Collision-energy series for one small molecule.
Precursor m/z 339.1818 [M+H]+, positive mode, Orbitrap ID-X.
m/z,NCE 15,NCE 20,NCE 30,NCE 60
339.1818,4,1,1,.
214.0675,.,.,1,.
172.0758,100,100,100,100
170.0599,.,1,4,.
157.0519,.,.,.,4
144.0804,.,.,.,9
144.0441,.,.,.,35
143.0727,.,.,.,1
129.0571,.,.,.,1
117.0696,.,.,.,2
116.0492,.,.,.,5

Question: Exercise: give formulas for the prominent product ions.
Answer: 172.0758 C11H10NO+, 144.0441 C9H6NO+
Question: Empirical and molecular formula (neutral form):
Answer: C19H22N4O2
Question: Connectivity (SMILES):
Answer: CCn1cc(C(=O)N2CCCC(c3nc(C)no3)C2)c2ccccc21
